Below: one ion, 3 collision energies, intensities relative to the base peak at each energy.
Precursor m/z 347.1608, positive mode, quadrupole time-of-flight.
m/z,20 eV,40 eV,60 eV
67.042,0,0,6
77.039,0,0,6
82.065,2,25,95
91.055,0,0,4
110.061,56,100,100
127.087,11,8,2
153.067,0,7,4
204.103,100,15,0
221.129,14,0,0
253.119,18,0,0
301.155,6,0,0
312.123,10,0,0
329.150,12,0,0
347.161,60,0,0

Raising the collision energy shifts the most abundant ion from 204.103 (C12H14NO2+) to 110.061 (C6H8NO+).
Q: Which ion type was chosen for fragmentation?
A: [M+H]+
Q: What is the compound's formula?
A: C18H22N2O5
Q: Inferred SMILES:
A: O=C(O)C1CCC1C(=O)NC1CC(=O)N(CCOc2ccccc2)C1
